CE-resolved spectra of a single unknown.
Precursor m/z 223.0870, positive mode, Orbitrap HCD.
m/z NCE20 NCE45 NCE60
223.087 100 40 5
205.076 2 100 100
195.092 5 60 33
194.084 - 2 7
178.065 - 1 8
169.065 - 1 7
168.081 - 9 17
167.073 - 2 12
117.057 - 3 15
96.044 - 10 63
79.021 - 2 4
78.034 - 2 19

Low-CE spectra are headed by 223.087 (C14H11N2O+); high-CE spectra are headed by 205.076 (C14H9N2+).
- Adduct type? [M+H]+
- Proposed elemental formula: C14H10N2O
- SMILES: O=C1Nc2ccccc2C1=Cc1ccccn1
